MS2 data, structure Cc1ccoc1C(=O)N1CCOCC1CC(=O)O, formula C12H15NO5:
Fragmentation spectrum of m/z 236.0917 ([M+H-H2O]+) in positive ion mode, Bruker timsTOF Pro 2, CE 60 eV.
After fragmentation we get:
65.0366 5 C5H5+
77.0403 6
79.0551 8
81.0337 5 C5H5O+
109.0291 100 C6H5O2+
